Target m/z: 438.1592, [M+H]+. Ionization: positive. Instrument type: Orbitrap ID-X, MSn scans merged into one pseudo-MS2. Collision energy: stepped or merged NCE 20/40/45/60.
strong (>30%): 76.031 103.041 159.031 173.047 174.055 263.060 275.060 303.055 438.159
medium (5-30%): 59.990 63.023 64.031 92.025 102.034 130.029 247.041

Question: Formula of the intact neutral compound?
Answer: C22H23N5O3S
Question: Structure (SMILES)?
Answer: COc1cccc2cc(-c3nnc(SCC(=O)Nc4ccccc4C(C)C)n3N)oc12
